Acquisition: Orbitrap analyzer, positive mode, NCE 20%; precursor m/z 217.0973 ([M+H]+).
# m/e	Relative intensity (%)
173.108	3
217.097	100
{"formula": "C12H12N2O2", "precursor_ion": "C12H13N2O2+", "smiles": "c1cc2c(cc1C(=O)O)nc(C)n2C1CC1"}
